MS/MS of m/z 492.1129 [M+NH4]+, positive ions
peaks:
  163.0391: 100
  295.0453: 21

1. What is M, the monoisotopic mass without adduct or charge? 474.0798
2. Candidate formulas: C22H18O12 (-1.6 ppm), C19H24ClN2O6PS (+2.0 ppm), C12H18ClF6N6O3P (+4.2 ppm), C12H12F6N10O2S (+4.5 ppm); 241 CHNOPSFCl formulas within 5 ppm
3. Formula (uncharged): C22H18O12
4. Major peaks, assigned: 295.0453 C13H11O8+; 163.0391 C9H7O3+
5. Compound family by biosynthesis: Shikimates and Phenylpropanoids; Phenylpropanoids (C6-C3)
6. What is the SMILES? Oc1ccc(C=CC(=O)OC(C(=O)O)C(OC(=O)C=Cc2ccc(O)c(O)c2)C(=O)O)cc1O
7. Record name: Chicoric acid
8. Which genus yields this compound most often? Echinacea
9. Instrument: Orbitrap ID-X
10. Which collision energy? NCE 15%
